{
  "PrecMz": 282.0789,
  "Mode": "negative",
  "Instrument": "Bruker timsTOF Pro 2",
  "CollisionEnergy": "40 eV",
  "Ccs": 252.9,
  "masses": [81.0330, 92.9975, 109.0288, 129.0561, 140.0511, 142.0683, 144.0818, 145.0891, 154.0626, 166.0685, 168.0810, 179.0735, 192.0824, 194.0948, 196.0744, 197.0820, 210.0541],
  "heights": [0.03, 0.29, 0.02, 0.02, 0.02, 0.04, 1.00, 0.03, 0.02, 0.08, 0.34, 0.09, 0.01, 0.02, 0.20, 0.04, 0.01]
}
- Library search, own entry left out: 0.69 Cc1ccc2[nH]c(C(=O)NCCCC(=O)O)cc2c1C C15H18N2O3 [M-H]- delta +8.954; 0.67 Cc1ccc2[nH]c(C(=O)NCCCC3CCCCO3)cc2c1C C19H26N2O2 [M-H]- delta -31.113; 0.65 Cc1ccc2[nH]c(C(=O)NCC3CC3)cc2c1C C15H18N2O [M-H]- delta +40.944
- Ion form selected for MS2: [M-H]-
- Formula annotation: C16H13NO4
- Functional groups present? carboxylic acid; amide; benzene ring; furan
- Structure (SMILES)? O=C(O)c1ccc(C(=O)N2CC3(CC3)c3ccccc32)o1
- So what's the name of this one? 5-({1',2'-dihydrospiro[cyclopropane-1,3'-indol]-1'-yl}carbonyl)furan-2-carboxylic acid
